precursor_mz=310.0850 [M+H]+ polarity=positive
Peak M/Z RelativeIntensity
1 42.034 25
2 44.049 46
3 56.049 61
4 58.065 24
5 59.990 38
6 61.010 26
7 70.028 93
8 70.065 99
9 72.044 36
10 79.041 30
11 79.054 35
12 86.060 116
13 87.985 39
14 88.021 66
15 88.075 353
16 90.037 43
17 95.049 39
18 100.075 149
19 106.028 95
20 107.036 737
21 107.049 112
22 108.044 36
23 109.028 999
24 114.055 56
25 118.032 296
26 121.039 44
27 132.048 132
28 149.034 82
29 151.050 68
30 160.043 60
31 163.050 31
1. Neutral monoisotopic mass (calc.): 309.0783
2. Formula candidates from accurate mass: C14H8FN7O (+0.9 ppm), C13H15N3O4S (-2.0 ppm), C17H7N7 (+4.6 ppm); 30 CHNOPSFCl formulas within 5 ppm
3. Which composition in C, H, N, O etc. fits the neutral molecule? C13H15N3O4S
4. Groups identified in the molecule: amide; thioether; morpholine; furan
5. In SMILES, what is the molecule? Cc1occc1-c1nnc(SCC(=O)N2CCOCC2)o1
6. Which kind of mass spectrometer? Orbitrap ID-X
7. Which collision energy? NCE 60%
